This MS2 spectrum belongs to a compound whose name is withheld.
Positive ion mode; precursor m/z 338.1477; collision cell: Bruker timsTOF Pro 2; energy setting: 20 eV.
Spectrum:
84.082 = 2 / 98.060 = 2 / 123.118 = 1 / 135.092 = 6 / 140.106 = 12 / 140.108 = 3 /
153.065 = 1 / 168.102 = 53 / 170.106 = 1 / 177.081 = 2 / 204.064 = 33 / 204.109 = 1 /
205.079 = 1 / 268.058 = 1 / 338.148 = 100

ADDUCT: [M+Na]+
FORMULA: C17H21N3O3
NAME: 2-(4-methoxyphenoxy)-N-(1-methyl-4,5,6,7-tetrahydro-1H-indazol-4-yl)acetamide
SMILES: COc1ccc(OCC(=O)NC2CCCc3c2cnn3C)cc1
